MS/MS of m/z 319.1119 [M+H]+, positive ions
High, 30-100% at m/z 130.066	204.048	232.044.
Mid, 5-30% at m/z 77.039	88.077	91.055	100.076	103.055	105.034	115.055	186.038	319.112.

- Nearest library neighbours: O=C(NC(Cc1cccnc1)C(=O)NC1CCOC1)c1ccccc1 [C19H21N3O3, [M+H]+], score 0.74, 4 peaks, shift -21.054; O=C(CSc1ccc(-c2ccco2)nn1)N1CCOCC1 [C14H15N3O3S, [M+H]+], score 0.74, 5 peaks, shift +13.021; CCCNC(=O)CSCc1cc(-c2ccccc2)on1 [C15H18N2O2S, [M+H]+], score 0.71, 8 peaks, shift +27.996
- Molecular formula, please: C16H18N2O3S
- Annotate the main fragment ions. 232.044 C12H10NO2S+; 204.048 C11H10NOS+; 186.038 C11H8NS+; 130.066 C9H8N+; 77.039 C6H5+
- In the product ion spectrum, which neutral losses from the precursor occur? C4H9NO (morpholine) to 232.044
- Number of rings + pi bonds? 9
- What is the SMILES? C1CN(C(=O)CSCc2cc(-c3ccccc3)on2)CCO1
- MS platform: Bruker timsTOF Pro 2
- Which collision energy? 20/40/60 eV combined
- Collision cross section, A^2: 175.0
